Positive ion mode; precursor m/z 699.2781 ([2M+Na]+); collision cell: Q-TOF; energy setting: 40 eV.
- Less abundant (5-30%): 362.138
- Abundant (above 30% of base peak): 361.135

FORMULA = C17H20F2N2O3
